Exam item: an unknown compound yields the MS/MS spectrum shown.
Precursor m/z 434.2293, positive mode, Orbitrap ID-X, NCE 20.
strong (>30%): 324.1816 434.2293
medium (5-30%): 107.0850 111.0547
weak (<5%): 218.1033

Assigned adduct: [M+H]+. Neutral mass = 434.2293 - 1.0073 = 433.2220 Da.
Accurate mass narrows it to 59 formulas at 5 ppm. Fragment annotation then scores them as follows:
C23H35N3OS2 -0.3 ppm, 100%
C19H32FN3O7 -0.9 ppm, 100%
C23H27N7O2 -1.4 ppm, 100%
C22H31N3O6 +1.7 ppm, 100%
C20H36FN3O2S2 -2.9 ppm, 100%
Fragment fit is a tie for C23H27N7O2 and C22H31N3O6. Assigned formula C23H27N7O2 (-1.4 ppm, RDBE 14).
Assigned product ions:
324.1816 C18H22N5O+, loss of C5H6N2O
218.1033 C10H12N5O+, loss of C13H16N2O
111.0547 C5H7N2O+, loss of C18H21N5O
107.0850 C8H11+, loss of C15H17N7O2
Here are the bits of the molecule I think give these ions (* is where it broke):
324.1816 *CC12CCCC1CN(C(=O)c1ccc(-n3nc(C)cc3C)nn1)C2
218.1033 *N(*)C(=O)c1ccc(-n2nc(C)cc2C)nn1
111.0547 *Oc1ncc(C)cn1
Best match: Cc1cnc(OCC23CCCC2CN(C(=O)c2ccc(-n4nc(C)cc4C)nn2)C3)nc1 [C23H27N7O2]
